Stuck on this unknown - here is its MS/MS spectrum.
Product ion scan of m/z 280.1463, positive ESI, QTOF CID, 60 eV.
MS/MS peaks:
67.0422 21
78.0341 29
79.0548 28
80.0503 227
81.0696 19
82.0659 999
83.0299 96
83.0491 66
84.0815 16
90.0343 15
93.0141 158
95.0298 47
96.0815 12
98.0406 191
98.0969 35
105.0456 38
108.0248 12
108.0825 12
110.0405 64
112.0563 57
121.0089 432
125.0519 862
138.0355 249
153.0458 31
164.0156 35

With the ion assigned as [M+H]+, the free molecule has mass 280.1463 - 1.0073 = 279.1390.
Filtering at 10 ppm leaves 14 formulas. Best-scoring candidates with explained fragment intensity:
C7H18FN9S +0.1 ppm, 75%
C14H18FN3O2 +2.6 ppm, 99%
C9H21N5O3S +9.0 ppm, 94%
The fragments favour C14H18FN3O2 (+2.6 ppm; RDBE 7).
Proposed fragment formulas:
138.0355 C7H5FNO+, loss of C7H14N2O
125.0519 C6H6FN2+, loss of C8H13NO2
121.0089 C7H2FO+, loss of C7H17N3O
93.0141 C6H2F+, loss of C8H17N3O2
82.0659 C5H8N+, loss of C9H11FN2O2
Candidate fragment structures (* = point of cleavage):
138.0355 *c1ccc(C(N)=O)c(F)c1
121.0089 *C(=O)c1ccc(*)cc1F
93.0141 *c1ccc(*)c(F)c1
82.0659 *C1CCNCC1
Structure: c1c(NC(=O)CC2CCNCC2)ccc(C(N)=O)c1F (C14H18FN3O2).
